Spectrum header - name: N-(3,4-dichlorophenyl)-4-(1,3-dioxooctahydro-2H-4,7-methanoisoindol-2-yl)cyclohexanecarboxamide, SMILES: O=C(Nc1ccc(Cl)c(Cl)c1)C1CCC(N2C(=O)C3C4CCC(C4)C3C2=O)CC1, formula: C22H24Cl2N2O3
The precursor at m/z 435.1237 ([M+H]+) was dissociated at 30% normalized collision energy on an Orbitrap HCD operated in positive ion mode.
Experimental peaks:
W <5% | 81.0699 [C6H9+]
S >30% | 166.0863 [C9H12NO2+],246.1487 [C15H20NO2+],274.1438 [C16H20NO3+]
